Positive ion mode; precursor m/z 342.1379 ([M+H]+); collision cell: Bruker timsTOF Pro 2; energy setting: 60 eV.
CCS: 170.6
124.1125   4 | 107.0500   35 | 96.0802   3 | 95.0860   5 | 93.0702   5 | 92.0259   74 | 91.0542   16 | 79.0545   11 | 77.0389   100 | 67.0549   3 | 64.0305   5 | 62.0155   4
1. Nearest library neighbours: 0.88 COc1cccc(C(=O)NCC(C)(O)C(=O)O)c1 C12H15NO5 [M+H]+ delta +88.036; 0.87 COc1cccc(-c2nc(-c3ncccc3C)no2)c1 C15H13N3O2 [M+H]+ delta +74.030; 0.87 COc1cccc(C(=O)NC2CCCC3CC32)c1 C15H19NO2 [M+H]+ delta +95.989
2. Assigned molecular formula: C16H23NO5S
3. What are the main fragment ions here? 107.0500 C7H7O+; 92.0259 C6H4O+; 91.0542 C7H7+; 79.0545 C6H7+; 77.0389 C6H5+
4. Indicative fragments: 77.0389 = phenyl
5. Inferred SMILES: COc1cccc(S(=O)(=O)N2CCCCC2CCCC(=O)O)c1
6. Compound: 4-[1-(3-methoxybenzenesulfonyl)piperidin-2-yl]butanoic acid
